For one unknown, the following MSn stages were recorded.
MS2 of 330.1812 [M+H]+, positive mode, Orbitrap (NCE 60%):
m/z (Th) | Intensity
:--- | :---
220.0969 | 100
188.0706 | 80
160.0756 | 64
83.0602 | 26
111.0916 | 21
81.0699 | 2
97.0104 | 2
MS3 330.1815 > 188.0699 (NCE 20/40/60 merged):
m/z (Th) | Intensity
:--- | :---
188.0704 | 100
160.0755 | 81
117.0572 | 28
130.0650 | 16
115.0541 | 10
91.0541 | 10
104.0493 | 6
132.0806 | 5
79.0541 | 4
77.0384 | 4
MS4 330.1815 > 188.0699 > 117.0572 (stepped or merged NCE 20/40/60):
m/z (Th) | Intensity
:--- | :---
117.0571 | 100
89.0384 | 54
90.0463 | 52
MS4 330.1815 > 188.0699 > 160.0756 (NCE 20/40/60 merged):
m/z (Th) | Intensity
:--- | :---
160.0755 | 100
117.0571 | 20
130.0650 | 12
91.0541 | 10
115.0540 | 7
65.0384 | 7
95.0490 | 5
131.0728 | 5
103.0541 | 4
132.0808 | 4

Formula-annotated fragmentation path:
C18H24N3O3+ -(C7H14N2O)-> C11H10NO2+ -(C3H3O2)-> C8H7N+
C18H24N3O3+ -(C7H14N2O)-> C11H10NO2+ -(CO)-> C10H10NO+
Formula	C18H23N3O3
Smiles	CCn1cc(C2C(C(=O)OC)=C(C)NC3=C2C(=O)CCC3)c(C)n1
Name	methyl 4-(1-ethyl-3-methyl-1H-pyrazol-4-yl)-2-methyl-5-oxo-1,4,5,6,7,8-hexahydro-3-quinolinecarboxylate
